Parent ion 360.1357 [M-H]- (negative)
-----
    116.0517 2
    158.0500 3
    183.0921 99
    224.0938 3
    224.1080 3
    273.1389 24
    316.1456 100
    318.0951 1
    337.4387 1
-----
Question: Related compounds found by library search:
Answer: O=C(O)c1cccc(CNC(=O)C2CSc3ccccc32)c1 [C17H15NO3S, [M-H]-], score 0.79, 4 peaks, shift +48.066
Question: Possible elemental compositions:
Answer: C21H19N3O3 (+0.9 ppm), C18H20FN3O4 (-2.2 ppm), C15H20N7O2P (+3.8 ppm); 81 CHNOPSFCl formulas within 10 ppm
Question: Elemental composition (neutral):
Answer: C21H19N3O3
Question: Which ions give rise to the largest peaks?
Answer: 316.1456 C20H18N3O-; 183.0921 C12H11N2-
Question: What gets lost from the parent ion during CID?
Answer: CO2 (carbon dioxide) to 316.1456
Question: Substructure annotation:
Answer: carboxylic acid, amide, benzene ring, pyrazole
Question: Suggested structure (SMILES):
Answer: O=C(NC(C(=O)O)c1ccccc1)c1nn(-c2ccccc2)c2c1CCC2
Question: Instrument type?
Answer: Bruker timsTOF Pro 2
Question: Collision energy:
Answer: 20 eV
Question: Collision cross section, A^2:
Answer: 212.5
